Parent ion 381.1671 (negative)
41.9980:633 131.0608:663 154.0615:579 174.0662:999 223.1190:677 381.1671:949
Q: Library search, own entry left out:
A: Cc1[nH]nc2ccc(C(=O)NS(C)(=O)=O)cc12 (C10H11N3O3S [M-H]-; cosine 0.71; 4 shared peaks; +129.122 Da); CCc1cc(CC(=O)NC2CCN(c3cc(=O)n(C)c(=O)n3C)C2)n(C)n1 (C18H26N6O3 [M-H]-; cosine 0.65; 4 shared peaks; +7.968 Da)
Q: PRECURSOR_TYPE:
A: [M-H]-
Q: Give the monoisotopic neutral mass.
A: 382.1753
Q: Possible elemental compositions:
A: C19H22N6O3 (-2.5 ppm), C20H31O3PS (+3.2 ppm), C12H27N6O6P (+3.7 ppm), C17H21F3N6O (+3.9 ppm); 43 CHNOPSFCl formulas within 5 ppm
Q: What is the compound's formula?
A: C19H22N6O3
Q: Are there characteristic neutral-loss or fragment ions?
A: 41.9980 = cyanate
Q: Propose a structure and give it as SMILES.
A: Cn1c(N2CCC(NC(=O)Cn3cnc4ccccc43)C2)cc(=O)n(C)c1=O
Q: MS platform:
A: Orbitrap ID-X
Q: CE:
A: NCE 30%
